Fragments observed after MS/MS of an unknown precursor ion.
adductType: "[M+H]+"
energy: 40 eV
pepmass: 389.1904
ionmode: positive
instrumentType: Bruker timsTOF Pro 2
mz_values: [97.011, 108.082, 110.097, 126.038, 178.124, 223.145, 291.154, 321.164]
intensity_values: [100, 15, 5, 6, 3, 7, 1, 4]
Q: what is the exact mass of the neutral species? 388.1821. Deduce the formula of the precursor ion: C21H29N2O3S+. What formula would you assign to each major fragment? 223.145 C12H19N2O2+, 108.082 C7H10N+, 97.011 C5H5S+. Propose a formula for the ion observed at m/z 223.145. C12H19N2O2+. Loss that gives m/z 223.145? C9H10OS. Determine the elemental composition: C21H28N2O3S. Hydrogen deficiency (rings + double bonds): 9. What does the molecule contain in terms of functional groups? amide; piperidine; thiophene. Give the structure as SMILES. O=C(C1CC1)N1CCC2(CC1)CC2N(Cc1ccsc1)C(=O)C1CCCO1.
